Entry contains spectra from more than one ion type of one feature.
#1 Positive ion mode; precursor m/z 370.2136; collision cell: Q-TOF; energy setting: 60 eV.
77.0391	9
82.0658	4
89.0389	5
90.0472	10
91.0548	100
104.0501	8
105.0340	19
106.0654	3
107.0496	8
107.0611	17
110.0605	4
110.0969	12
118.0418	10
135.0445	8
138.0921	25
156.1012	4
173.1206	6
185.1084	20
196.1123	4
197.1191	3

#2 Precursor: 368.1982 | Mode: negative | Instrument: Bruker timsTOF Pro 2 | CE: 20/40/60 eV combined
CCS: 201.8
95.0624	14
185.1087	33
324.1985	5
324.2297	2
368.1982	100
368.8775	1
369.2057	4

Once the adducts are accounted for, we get 369.2063 from 370.2136 as [M+H]+, 369.2055 from 368.1982 as [M-H]-.
1. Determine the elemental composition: C21H27N3O3
2. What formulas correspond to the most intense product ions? from the [M-H]- precursor, 185.1087 C12H13N2-, 95.0624 C5H7N2-
3. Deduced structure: Cc1cc(C)n(Cc2ccc(C(=O)N3CCCCC3CCC(=O)O)cc2)n1
